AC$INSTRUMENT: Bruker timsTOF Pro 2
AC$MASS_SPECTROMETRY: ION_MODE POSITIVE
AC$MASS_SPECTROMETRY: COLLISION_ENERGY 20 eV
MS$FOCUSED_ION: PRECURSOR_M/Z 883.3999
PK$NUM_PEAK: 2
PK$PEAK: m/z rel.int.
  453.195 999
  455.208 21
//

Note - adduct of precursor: [2M+Na]+. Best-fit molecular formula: C27H27FN2O2. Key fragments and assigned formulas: 453.195 C27H27FN2NaO2+.
